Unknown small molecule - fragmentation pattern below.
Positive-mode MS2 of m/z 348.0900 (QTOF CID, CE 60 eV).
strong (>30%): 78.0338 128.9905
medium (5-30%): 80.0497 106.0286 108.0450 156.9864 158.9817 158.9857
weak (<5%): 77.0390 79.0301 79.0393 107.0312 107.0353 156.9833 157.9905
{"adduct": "[M+H]+", "formula": "C17H15ClFN3O2", "name": "1-(4-chloro-3-fluorobenzoyl)-4-(pyridine-3-carbonyl)piperazine", "smiles": "O=C(c1cccnc1)N1CCN(C(=O)c2ccc(Cl)c(F)c2)CC1"}
